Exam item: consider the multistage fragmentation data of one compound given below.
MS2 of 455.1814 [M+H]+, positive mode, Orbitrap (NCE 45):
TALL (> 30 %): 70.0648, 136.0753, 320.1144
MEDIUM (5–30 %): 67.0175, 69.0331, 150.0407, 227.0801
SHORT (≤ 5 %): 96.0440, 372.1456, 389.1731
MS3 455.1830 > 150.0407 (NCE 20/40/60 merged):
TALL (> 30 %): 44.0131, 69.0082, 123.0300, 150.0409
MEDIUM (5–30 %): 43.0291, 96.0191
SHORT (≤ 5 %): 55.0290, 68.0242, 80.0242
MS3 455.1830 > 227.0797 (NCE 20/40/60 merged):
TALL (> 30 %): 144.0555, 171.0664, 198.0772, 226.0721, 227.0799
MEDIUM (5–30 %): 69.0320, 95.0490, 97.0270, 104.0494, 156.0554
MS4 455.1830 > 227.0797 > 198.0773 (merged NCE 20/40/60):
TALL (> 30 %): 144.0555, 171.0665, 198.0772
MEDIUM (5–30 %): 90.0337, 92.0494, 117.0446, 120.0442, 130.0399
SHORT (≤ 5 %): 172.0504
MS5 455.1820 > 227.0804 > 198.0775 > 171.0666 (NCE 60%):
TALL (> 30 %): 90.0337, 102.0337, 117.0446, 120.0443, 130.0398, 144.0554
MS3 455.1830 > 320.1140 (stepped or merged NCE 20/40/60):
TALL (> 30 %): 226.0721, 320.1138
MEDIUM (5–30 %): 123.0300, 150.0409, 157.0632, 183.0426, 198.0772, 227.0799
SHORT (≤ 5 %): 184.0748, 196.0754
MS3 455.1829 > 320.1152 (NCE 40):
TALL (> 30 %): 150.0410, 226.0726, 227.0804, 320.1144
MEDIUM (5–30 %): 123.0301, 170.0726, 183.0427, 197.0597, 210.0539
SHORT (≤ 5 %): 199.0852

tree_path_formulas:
C25H23N6O3+ -(C20H19NO2)-> C5H4N5O+
C25H23N6O3+ -(C14H14NO2)-> C11H9N5O+ -(CHO)-> C10H8N5+
C25H23N6O3+ -(C8H9NO)-> C17H14N5O2+
C25H23N6O3+ -(C8H9NO)-> C17H14N5O2+
FORMULA	C25H22N6O3
SMILES	CC#CC(=O)N1CCC(n2c(=O)n(-c3ccc(Oc4ccccc4)cc3)c3c(N)ncnc32)C1
NAME	Tirabrutinib
